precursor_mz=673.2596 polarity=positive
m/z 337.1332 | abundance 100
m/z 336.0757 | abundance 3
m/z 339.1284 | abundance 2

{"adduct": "[2M+H]+", "formula": "C15H20N4O3S", "instrument": "Bruker timsTOF Pro 2", "collision_energy": "20 eV", "ccs": "241.6"}
